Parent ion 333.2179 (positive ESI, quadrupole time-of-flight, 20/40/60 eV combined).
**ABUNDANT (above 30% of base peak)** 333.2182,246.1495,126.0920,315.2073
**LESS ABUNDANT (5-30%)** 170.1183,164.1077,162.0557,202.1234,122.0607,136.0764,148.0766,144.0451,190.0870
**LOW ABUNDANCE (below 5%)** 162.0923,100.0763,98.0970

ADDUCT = [M+H]+
FORMULA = C19H28N2O3
NAME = 1-(8-hydroxy-4-methyl-1,2,3,4-tetrahydroquinolin-1-yl)-5-(morpholin-4-yl)pentan-1-one
SMILES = CC1CCN(C(=O)CCCCN2CCOCC2)c2c(O)cccc21
